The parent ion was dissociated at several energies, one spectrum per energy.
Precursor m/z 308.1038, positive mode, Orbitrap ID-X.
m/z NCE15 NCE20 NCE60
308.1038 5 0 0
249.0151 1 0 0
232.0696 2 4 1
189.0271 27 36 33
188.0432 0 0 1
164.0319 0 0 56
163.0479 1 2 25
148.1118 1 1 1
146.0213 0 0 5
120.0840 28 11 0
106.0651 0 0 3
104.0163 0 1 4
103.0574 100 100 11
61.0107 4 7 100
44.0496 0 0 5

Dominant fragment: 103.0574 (C5H11S+) at low energy, 61.0107 (C2H5S+) at high energy.
1. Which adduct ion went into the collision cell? [M+H]+
2. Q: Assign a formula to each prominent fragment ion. 189.0271 C7H4F3N2O+; 163.0479 C6H6F3N2+; 120.0840 C5H14NS+; 103.0574 C5H11S+; 61.0107 C2H5S+
3. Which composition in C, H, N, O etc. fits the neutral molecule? C12H16F3N3OS
4. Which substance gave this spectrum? 3-[2-(propan-2-ylsulfanyl)ethyl]-1-[4-(trifluoromethyl)pyridin-2-yl]urea
5. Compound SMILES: CC(C)SCCNC(=O)Nc1cc(C(F)(F)F)ccn1
